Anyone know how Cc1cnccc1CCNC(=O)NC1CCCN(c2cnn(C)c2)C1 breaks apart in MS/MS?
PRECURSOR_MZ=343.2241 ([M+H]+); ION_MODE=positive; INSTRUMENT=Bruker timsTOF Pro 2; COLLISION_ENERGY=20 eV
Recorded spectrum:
120.081 74
137.107 6
163.087 5
164.119 67
181.145 100
207.125 20
224.151 40
343.224 97
Collision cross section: 178.1
